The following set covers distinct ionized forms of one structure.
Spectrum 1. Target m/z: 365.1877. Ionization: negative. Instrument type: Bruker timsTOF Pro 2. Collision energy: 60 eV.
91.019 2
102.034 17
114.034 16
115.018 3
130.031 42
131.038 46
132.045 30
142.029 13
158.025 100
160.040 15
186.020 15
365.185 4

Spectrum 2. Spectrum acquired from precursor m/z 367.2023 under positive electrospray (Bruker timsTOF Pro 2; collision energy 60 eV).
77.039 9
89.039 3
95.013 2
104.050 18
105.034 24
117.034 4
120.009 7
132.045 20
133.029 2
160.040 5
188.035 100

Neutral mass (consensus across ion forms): 366.1950 from 365.1877 as [M-H]-, 366.1950 from 367.2023 as [M+H]+
Q: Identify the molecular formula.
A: C22H26N2O3
Q: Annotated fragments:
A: from the [M+H]+ precursor, 188.035 C10H6NO3+; 132.045 C8H6NO+; 105.034 C7H5O+; 104.050 C7H6N+; 77.039 C6H5+
Q: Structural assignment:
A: c1coc(-c2ccc(C(=O)N3CCCC3CC3CC4CCC3C4)c(=O)[nH]2)c1
